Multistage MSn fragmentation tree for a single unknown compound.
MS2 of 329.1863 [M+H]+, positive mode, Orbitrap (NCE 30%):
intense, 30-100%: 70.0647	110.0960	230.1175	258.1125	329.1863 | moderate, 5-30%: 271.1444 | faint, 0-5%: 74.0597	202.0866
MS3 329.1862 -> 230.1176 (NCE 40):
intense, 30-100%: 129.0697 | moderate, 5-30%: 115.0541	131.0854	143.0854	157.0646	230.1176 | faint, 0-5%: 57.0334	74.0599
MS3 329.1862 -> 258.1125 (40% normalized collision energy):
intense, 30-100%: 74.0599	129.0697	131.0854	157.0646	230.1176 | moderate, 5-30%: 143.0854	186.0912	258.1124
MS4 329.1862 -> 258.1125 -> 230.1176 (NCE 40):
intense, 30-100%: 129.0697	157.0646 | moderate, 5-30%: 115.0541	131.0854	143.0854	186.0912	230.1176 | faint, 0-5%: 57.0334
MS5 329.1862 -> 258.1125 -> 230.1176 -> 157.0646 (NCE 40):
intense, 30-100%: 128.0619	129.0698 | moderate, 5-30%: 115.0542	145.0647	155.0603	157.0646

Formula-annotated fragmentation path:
C19H25N2O3+ -(C5H9NO)-> C14H16NO2+
C19H25N2O3+ -(C4H9N)-> C15H16NO3+ -(CO)-> C14H16NO2+ -(C3H7NO)-> C11H9O+
- Molecular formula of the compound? C19H24N2O3
- Which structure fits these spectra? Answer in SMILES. CN(CC(O)CN1C(=O)CC2(CCc3ccccc32)C1=O)C1CC1
